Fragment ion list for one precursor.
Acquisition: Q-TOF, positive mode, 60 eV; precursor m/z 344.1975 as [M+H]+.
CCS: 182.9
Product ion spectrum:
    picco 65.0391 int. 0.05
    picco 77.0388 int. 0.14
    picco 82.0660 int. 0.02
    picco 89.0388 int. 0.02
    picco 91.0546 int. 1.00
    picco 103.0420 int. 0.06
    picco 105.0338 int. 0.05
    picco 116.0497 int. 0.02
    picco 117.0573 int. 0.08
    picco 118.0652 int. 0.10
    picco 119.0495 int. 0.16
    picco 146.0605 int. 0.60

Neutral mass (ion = [M+H]+): 344.1975 - 1.0073 = 343.1902 Da.
Accurate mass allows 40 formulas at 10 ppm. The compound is C19H25N3O3 (+1.8 ppm, 9 rings plus double bonds).
Main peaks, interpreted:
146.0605 C9H8NO+, loss of C10H18N2O2
119.0495 C8H7O+, loss of C11H19N3O2
118.0652 C8H8N+, loss of C11H18N2O3
91.0546 C7H7+, loss of C12H19N3O3; benzyl/tropylium
77.0388 C6H5+, loss of C13H21N3O3; phenyl
The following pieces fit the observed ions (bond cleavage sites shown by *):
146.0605 *Cc1ccc(OC)c(C#N)c1
119.0495 *Cc1ccc(OC)c(*)c1
118.0652 *Cc1ccc(*)c(C#N)c1
Final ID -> COc1ccc(CN2CCC(C(O)C(=O)NC3CC3)CC2)cc1C#N | C19H25N3O3
